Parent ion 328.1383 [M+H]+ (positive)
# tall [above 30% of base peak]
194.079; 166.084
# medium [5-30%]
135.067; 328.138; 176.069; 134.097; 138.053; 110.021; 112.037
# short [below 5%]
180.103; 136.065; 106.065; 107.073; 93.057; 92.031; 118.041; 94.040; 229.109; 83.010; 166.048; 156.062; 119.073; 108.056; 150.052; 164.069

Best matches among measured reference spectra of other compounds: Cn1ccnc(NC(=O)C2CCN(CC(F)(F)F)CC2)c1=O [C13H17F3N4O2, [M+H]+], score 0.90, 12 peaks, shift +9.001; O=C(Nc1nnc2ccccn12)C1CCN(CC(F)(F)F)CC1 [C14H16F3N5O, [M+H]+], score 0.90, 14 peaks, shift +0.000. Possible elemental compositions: C9H22N5O6P (+0.8 ppm), C14H16F3N5O (+1.0 ppm), C8H18F5N5O3 (-6.0 ppm); 44 CHNOPSFCl formulas within 10 ppm. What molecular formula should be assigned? C14H16F3N5O. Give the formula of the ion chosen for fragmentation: C14H17F3N5O+. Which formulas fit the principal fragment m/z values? 194.079 C8H11F3NO+, 176.069 C8H9F3N+, 166.084 C7H11F3N+, 138.053 C5H7F3N+, 135.067 C6H7N4+, 112.037 C3H5F3N+, 110.021 C3H3F3N+. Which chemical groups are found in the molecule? amide, tertiary amine, piperidine, pyrazole, pyrimidine, trifluoromethyl. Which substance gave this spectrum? N-{pyrazolo[1,5-a]pyrimidin-7-yl}-1-(2,2,2-trifluoroethyl)piperidine-4-carboxamide. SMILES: O=C(Nc1ccnc2ccnn12)C1CCN(CC(F)(F)F)CC1. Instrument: Bruker timsTOF Pro 2. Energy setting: 20/40/60 eV combined. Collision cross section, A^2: 170.4.
